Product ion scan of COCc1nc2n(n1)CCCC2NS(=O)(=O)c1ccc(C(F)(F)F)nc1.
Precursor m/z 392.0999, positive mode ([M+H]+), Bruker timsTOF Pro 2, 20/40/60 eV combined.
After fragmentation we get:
83.0478|10;96.0557|5;143.0421|12;149.0828|25;150.0906|100;154.0782|26;166.0977|7;333.0629|6;360.0740|70;362.0725|5;392.1007|94
CCS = 186.4
